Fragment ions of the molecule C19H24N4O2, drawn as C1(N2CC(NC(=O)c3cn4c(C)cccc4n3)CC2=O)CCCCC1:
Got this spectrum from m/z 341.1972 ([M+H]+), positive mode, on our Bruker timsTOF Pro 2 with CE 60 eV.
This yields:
strong (>30%): 84.0446 [C4H6NO+] 131.0608 [C8H7N2+] 159.0559 [C9H7N2O+]
medium (5-30%): 103.0293 104.0497 [C7H6N+]
weak (<5%): 77.0388 [C6H5+] 83.0858 [C6H11+] 199.0987 [C11H11N4+]
